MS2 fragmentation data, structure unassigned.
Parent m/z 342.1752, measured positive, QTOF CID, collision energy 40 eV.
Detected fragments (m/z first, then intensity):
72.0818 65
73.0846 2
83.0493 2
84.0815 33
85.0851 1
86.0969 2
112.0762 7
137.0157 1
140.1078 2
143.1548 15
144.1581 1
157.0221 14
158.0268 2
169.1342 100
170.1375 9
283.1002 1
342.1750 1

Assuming [M+H]+, what neutral mass results? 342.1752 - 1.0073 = 341.1679 Da.
Got 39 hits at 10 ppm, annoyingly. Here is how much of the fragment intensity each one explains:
C17H25ClFN3O +2.7 ppm, 68%
C16H25FN3O2P +3.2 ppm, 68%
C10H27N7O2S2 +3.4 ppm, 68%
C15H21F2N5O2 +4.7 ppm, 68%
Although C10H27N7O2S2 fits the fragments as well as C17H25ClFN3O does, the formula is C17H25ClFN3O (+2.7 ppm, RDBE 6).
The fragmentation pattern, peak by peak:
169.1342 C9H17N2O+, loss of C8H9ClFN
157.0221 C8H7ClF+, loss of C9H19N3O
143.1548 C8H19N2+, loss of C9H7ClFNO
112.0762 C6H10NO+, loss of C11H16ClFN2
84.0815 C5H10N+, loss of C12H16ClFN2O
72.0818 C4H10N+, loss of C13H16ClFN2O
Bond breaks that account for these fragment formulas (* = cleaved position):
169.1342 *C(=O)N1CCC(CN(C)CC)C1
157.0221 *CCc1c(F)cccc1Cl
143.1548 *N1CCC(CN(C)CC)C1
112.0762 *CC1CCN(C(*)=O)C1
The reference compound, C(=O)(NCCc1c(F)cccc1Cl)N1CCC(CN(C)CC)C1, has the formula C17H25ClFN3O.
